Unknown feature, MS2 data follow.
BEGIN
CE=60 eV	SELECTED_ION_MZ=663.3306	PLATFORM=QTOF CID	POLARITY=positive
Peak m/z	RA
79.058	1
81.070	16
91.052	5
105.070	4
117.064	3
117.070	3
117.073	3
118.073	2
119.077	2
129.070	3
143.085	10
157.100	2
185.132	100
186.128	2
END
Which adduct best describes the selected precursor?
[2M+H]+
exact_mass_neutral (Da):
331.1606
Looking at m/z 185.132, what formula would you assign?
C14H17+
Formula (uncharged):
C19H25NO2S
RDBE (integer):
8
Does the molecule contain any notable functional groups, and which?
amide; benzene ring
Can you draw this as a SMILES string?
O=C(N1CCS(=O)CC1)C1(Cc2ccccc2)CC2CCC1C2
